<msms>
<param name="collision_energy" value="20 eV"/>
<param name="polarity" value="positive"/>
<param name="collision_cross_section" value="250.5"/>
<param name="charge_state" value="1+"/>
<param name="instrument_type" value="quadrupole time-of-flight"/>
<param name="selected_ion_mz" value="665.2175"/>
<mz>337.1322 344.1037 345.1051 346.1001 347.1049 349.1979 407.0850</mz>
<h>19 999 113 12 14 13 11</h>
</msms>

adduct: [2M+Na]+
formula: C15H19N3O3S
fragments: 344.1037 C15H19N3NaO3S+
